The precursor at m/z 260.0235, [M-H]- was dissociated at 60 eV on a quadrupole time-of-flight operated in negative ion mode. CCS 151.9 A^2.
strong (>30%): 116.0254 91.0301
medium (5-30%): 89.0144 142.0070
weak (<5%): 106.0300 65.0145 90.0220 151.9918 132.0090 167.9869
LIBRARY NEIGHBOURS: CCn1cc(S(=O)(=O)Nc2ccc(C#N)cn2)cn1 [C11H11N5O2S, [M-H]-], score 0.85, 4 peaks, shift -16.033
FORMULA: C12H8ClN3O2
SMILES: N#Cc1c[nH]c(C(=O)Nc2ccc(Cl)cc2O)c1
